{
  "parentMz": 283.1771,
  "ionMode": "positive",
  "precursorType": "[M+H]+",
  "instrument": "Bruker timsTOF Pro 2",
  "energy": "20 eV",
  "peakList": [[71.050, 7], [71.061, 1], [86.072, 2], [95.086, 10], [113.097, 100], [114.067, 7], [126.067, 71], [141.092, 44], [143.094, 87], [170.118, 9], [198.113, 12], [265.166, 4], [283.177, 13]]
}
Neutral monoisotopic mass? 282.1692. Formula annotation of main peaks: 143.094 C5H11N4O+; 126.067 C5H8N3O+; 113.097 C7H13O+. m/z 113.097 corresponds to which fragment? C7H13O+. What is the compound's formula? C13H22N4O3. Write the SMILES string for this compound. CCC1OCCCC1C(=O)NCc1nc(N(C)C)no1.
